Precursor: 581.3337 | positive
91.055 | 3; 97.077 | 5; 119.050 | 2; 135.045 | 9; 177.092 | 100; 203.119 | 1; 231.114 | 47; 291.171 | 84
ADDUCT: [2M+H]+
NEUTRAL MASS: 290.1630
FORMULA: C16H22N2O3
PRECURSOR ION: C32H45N4O6+
GROUPS: amide, lactam, benzene ring
NAME: 1-{4-[(propan-2-yloxy)methyl]benzoyl}-1,4-diazepan-5-one
SMILES: CC(C)OCc1ccc(C(=O)N2CCNC(=O)CC2)cc1
INSTRUMENT: Bruker timsTOF Pro 2
COLLISION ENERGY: stepped 20/40/60 eV
CCS: 229.7
